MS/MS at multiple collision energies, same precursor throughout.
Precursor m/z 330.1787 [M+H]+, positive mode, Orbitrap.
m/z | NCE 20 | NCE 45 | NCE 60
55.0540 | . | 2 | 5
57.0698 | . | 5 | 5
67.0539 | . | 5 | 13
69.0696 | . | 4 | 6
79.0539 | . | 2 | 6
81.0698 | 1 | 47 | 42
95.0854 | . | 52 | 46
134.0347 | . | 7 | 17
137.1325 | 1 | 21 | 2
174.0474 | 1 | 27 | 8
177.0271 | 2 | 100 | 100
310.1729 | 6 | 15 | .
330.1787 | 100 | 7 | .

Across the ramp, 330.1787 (C16H23F3N3O+) is the base peak at the low end and 177.0271 (C6H4F3N2O+) at the high end.
Question: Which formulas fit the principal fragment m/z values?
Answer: 310.1729 C16H22F2N3O+, 177.0271 C6H4F3N2O+, 174.0474 C6H6F2N3O+, 137.1325 C10H17+, 134.0347 C6H4N3O+, 95.0854 C7H11+, 81.0698 C6H9+, 67.0539 C5H7+
Question: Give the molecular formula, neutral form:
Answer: C16H22F3N3O
Question: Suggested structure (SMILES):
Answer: Cn1ncc(C(=O)N2CC3(C)CC2CC(C)(C)C3)c1C(F)(F)F
